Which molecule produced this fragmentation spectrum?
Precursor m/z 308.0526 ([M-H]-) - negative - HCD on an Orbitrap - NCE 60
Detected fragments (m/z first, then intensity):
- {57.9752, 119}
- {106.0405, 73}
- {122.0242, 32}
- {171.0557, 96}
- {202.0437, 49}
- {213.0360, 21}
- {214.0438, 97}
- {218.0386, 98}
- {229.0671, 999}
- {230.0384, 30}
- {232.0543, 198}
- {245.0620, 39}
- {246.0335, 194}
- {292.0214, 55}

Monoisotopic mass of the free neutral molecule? 309.0606
Composition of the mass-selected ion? C13H14N3O2S2-
Fragment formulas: 292.0214 C12H10N3O2S2-, 246.0335 C11H8N3O2S-, 232.0543 C11H10N3OS-, 229.0671 C12H11N3S-, 218.0386 C10H8N3OS-, 214.0438 C11H8N3S-, 202.0437 C10H8N3S-, 106.0405 C5H4N3-
Label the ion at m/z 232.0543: C11H10N3OS-
Anyone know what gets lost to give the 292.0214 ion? CH4
Neutral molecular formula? C13H15N3O2S2
Rings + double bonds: 8
Which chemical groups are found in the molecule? sulfone; aniline nitrogen; thioether; benzene ring; pyrimidine
Which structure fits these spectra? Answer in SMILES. CSc1ncc(C)c(Nc2ccc(S(C)(=O)=O)cc2)n1
